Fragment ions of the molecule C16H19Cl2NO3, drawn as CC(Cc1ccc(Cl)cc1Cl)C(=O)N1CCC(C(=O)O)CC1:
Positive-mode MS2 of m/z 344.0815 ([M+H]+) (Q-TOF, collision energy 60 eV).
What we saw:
82.0659 [21] <C5H8N+>, 84.0818 [74] <C5H10N+>, 112.0748 [30] <C6H10NO+>,
123.0002 [93] <C7H4Cl+>, 158.9776 [1000] <C7H5Cl2+>
Collision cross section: 173.2
